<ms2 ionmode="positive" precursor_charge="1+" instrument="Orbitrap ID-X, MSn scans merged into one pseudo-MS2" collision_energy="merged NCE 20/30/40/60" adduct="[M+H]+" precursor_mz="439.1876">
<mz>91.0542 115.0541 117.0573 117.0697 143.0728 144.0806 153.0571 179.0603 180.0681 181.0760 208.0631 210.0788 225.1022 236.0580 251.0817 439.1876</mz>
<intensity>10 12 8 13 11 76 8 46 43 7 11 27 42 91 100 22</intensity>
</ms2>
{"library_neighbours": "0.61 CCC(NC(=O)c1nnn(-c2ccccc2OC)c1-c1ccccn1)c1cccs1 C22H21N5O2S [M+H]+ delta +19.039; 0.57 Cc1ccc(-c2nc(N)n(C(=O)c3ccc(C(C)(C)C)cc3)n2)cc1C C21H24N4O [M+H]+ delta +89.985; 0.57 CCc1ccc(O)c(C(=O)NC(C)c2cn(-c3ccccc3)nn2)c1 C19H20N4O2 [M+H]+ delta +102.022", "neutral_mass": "438.1804", "candidate_formulas": "C25H22N6O2 (-0.2 ppm), C22H28F2N2O3S (+3.3 ppm), C24H27ClN4O2 (-4.4 ppm); 98 CHNOPSFCl formulas within 5 ppm", "formula": "C25H22N6O2", "fragments": "144.0806 C10H10N+, 143.0728 C10H9N+, 117.0573 C8H7N+, 115.0541 C9H7+, 91.0542 C7H7+", "groups": "amide; methoxy; benzene ring; pyridine; indole", "smiles": "COc1ccccc1-n1nnc(C(=O)NCCc2c[nH]c3ccccc23)c1-c1ccccn1"}
